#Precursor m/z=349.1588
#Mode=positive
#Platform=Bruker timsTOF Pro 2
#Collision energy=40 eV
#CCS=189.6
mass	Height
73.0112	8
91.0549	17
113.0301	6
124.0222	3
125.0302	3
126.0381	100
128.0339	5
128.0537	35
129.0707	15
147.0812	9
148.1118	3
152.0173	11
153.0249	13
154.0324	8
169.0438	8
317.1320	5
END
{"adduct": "[M+H]+", "precursor_ion": "C18H25N2O3S+", "formula": "C18H24N2O3S", "rdbe": "8", "smiles": "N(C(=O)c1sc(C(C)OC)nc1C)C(C)C(O)Cc1ccccc1"}
